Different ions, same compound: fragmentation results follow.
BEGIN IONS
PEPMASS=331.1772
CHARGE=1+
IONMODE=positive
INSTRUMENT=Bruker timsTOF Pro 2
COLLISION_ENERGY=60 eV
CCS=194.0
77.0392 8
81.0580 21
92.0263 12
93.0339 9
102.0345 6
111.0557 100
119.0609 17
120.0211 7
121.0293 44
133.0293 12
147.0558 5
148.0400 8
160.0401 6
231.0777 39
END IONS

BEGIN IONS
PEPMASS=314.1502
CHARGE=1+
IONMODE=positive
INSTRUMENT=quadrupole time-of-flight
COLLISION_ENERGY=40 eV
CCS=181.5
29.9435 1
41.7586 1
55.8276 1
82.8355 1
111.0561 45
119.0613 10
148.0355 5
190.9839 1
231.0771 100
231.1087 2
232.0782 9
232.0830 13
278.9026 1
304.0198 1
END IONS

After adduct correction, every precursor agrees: 330.1699 from 331.1772 as [M+H]+; 330.1695 from 314.1502 as [M+H-NH3]+.
Neutral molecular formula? C17H22N4O3. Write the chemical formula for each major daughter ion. from the [M+H]+ precursor, 231.0777 C12H11N2O3+; 133.0293 C8H5O2+; 121.0293 C7H5O2+; 111.0557 C5H7N2O+; 81.0580 C5H7N+. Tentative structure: CCc1nc(COc2ccc(C(=O)NCC(N)C3CC3)cc2)no1.
